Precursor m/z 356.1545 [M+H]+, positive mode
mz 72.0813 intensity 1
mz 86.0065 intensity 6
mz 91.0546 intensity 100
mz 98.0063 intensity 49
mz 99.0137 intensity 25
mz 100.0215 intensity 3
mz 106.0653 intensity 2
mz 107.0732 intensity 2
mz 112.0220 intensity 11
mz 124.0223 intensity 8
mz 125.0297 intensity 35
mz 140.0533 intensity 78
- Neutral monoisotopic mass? 355.1467
- Possible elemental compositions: C18H21N5OS (+1.5 ppm), C16H28Cl2FNO2 (-2.5 ppm), C10H20ClF2N9O (+7.0 ppm); 57 CHNOPSFCl formulas within 10 ppm
- Predicted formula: C18H21N5OS
- Precursor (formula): C18H22N5OS+
- Predicted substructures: urea; benzene ring; pyrazole; thiazole
- Which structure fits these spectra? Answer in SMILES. CCC(C)(NC(=O)Nc1ccnn1Cc1ccccc1)c1nccs1
- Instrument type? Bruker timsTOF Pro 2
- CE: 60 eV
- CCS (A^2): 175.3
